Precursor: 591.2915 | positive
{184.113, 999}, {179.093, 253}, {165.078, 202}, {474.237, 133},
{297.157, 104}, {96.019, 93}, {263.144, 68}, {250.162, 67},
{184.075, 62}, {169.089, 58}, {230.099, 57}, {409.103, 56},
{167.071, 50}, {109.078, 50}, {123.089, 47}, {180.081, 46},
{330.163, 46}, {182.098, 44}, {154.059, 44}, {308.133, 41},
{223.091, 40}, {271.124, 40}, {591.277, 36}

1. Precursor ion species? [2M+H]+
2. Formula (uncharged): C16H17N5O
3. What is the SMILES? O=C(c1c[nH]nn1)N1CCCCC1c1cc2ccccc2[nH]1
4. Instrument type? Bruker timsTOF Pro 2
5. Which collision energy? 20/40/60 eV combined
6. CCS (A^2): 240.7
